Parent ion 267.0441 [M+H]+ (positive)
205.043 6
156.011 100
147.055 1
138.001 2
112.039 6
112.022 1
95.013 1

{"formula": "C11H10N2O4S", "fragments": "205.043 C10H9N2OS+; 156.011 C6H6NO2S+; 112.039 C5H6NO2+", "smiles": "O=C(O)c1csc(CCNC(=O)c2ccco2)n1", "instrument": "Orbitrap ID-X", "collision_energy": "30% (normalized)"}
